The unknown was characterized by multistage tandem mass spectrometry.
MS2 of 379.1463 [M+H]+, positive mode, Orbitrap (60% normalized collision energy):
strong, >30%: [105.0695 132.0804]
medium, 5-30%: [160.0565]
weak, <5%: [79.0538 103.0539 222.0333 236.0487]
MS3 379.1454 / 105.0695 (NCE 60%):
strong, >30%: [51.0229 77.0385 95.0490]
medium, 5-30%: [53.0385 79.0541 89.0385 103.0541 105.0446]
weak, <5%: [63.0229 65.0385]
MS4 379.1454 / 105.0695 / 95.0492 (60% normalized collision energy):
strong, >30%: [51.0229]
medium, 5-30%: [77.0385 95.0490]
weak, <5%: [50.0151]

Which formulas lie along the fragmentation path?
C19H21F2N2O4+, minus C11H12F2N2O4 gives C8H9+
Molecular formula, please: C19H20F2N2O4. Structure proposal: FC(F)Oc1ccc(NC(=O)CC(NCCc2ccccc2)C(=O)O)cc1.
